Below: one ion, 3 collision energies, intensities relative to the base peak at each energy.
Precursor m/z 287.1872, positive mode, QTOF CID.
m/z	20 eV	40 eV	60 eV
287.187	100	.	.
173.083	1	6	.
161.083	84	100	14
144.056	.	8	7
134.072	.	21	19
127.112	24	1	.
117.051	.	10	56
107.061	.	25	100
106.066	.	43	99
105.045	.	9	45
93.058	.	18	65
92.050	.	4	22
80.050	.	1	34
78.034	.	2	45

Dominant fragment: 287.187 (C16H23N4O+) at low energy, 107.061 (C6H7N2+) at high energy.
1. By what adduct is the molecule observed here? [M+H]+
2. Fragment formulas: 161.083 C8H9N4+; 134.072 C7H8N3+; 127.112 C8H15O+; 107.061 C6H7N2+; 106.066 C7H8N+; 105.045 C6H5N2+; 93.058 C6H7N+; 80.050 C5H6N+
3. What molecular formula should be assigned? C16H22N4O
4. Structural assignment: CC(CC1CCOCC1)Nc1c[nH]nc1-c1ccccn1
